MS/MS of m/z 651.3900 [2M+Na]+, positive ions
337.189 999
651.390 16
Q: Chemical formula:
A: C19H26N2O2
Q: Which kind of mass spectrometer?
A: Bruker timsTOF Pro 2
Q: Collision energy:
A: stepped 20/40/60 eV
Q: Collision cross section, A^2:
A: 258.6
